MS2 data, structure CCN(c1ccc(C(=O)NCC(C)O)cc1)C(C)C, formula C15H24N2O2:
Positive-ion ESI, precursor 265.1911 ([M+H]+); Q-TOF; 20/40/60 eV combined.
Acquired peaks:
148.0765 / 1.00 <C9H10NO+>, 120.0452 / 0.48 <C7H6NO+>, 223.1444 / 0.46 <C12H19N2O2+>, 122.0973 / 0.45 <C8H12N+>, 265.1913 / 0.42 <C15H25N2O2+>, 94.0656 / 0.18 <C6H8N+>, 92.0502 / 0.16 <C6H6N+>, 120.0818 / 0.14 <C8H10N+>, 93.0577 / 0.12 <C6H7N+>
CCS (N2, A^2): 171.0
